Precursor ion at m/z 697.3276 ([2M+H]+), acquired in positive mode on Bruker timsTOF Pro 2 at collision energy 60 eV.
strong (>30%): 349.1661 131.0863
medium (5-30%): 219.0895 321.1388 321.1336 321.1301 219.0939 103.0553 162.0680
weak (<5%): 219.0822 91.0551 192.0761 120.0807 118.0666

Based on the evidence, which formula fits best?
C20H20N4O2
Formula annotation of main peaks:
349.1661 C20H21N4O2+, 219.0895 C10H11N4O2+, 162.0680 C8H8N3O+, 131.0863 C10H11+, 103.0553 C8H7+
Best-matching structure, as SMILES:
O=C(COc1cccc(-n2cncn2)c1)NC1(c2ccccc2)CCC1
Compound:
N-(1-phenylcyclobutyl)-2-[3-(1H-1,2,4-triazol-1-yl)phenoxy]acetamide
